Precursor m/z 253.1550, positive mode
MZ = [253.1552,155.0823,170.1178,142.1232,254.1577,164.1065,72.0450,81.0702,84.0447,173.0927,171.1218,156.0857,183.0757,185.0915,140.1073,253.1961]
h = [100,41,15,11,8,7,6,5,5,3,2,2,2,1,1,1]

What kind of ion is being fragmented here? [M+H]+. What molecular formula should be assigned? C13H20N2O3. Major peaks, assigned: 170.1178 C9H16NO2+; 164.1065 C10H14NO+; 155.0823 C7H11N2O2+; 142.1232 C8H16NO+; 84.0447 C4H6NO+; 81.0702 C6H9+; 72.0450 C3H6NO+. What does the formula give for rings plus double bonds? 5. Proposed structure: CC1(C2CC2)COCCN1C(=O)C1CCC(=O)N1. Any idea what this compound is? (5S)-5-(3-cyclopropyl-3-methylmorpholine-4-carbonyl)pyrrolidin-2-one. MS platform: Bruker timsTOF Pro 2. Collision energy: 20 eV. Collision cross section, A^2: 156.2.
